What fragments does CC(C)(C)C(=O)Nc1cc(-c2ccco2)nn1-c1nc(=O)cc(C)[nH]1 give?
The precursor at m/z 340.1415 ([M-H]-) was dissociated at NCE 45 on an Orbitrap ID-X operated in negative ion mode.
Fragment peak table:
41.9981|6 [CNO-];125.0350|100;232.1083|10 [C12H14N3O2-];255.1245|2;340.1408|5 [C17H18N5O3-]
